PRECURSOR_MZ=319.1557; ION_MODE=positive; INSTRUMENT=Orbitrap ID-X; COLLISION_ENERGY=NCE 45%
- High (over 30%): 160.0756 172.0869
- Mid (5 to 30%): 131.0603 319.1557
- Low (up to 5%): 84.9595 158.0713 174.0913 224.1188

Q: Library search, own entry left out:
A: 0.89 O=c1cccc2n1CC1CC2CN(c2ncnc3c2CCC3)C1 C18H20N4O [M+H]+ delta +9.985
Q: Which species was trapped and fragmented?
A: [M+H]+
Q: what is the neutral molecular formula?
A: C19H18N4O
Q: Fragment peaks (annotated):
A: 172.0869 C10H10N3+, 160.0756 C10H10NO+, 131.0603 C8H7N2+
Q: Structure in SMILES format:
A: c1(=O)cccc2n1CC1CC2CN(c2cnc3ccccc3n2)C1
